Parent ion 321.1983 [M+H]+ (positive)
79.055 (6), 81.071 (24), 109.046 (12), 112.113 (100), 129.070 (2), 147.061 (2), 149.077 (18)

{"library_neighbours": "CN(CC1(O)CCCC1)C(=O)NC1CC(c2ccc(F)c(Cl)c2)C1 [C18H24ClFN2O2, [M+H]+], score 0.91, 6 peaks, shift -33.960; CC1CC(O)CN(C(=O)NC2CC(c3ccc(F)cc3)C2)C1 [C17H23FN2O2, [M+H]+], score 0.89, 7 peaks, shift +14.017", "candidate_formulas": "C20H29ClO (+1.0 ppm), C16H30FO3P (-2.0 ppm), C18H25FN2O2 (+3.2 ppm), C18H28N2OS (-3.8 ppm), C15H26F6 (-8.9 ppm); 21 CHNOPSFCl formulas within 10 ppm", "formula": "C18H25FN2O2", "fragments": "149.077 C10H10F+; 112.113 C7H14N+; 109.046 C7H6F+; 81.071 C6H9+", "diagnostic_ions": "109.046 = fluorobenzyl", "smiles": "CN(CC1(O)CCCC1)C(=O)NC1CC(c2ccc(F)cc2)C1", "instrument": "Bruker timsTOF Pro 2", "collision_energy": "40 eV", "ccs": "185.9"}
